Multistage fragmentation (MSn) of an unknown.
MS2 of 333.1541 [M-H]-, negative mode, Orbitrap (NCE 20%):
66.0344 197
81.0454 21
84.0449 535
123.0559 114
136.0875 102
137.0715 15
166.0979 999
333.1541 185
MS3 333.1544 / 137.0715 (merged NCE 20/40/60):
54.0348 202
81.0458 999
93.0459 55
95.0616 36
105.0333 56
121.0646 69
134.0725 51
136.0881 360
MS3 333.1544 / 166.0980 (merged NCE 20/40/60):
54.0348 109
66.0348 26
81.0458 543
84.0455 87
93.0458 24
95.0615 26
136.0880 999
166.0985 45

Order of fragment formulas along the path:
C14H20F3N4O2-, minus C7H11F3N2O gives C7H9N2O-
C14H20F3N4O2-, minus C6H8F3NO gives C8H12N3O-
Best-fit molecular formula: C14H21F3N4O2
What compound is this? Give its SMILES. CC(C)C(NC(=O)N1CCOC(c2ccnn2C)C1)C(F)(F)F
